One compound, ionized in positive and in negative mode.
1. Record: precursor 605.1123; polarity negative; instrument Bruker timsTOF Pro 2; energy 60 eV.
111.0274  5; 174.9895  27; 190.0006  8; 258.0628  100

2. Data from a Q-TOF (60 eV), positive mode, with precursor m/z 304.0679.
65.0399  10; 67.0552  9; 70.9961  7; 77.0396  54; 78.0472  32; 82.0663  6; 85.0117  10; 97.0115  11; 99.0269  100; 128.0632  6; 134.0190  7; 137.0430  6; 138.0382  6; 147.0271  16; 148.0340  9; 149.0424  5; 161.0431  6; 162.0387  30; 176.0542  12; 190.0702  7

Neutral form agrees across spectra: 303.0598 from 605.1123 as [2M-H]-, 303.0606 from 304.0679 as [M+H]+.
formula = C12H17NO4S2
fragments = from the [M+H]+ precursor, 99.0269 C5H7S+, 97.0115 C5H5S+, 78.0472 C6H6+, 77.0396 C6H5+, 65.0399 C5H5+
smiles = CCc1ccc(S(=O)(=O)N2CC(C)C(C(=O)O)C2)s1
